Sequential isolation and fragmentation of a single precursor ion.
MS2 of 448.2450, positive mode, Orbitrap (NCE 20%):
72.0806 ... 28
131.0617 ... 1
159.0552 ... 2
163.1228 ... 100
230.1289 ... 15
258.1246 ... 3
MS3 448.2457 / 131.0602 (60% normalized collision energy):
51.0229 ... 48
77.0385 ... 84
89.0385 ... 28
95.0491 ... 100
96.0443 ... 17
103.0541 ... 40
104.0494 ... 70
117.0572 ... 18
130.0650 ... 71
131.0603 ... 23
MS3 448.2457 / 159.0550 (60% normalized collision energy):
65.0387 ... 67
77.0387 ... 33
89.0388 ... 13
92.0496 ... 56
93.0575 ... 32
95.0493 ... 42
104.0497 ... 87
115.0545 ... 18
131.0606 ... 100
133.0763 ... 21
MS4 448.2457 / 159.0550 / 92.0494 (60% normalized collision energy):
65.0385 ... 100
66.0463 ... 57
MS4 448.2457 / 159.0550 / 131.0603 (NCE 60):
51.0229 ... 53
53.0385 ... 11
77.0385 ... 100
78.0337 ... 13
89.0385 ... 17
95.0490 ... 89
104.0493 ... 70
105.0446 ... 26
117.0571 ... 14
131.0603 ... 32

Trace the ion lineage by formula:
C24H30N7O2+, minus C16H23N5O2 gives C8H7N2+
C24H30N7O2+, minus C15H23N5O gives C9H7N2O+, minus C3HNO gives C6H6N+
C24H30N7O2+, minus C15H23N5O gives C9H7N2O+, minus CO gives C8H7N2+
Adduct: [M+H]+
Formula: C24H29N7O2
Smiles: CCCC(NC(=O)Cc1ccc(-n2cnnn2)cc1)C(=O)Nc1cccc(N2CCCC2)c1
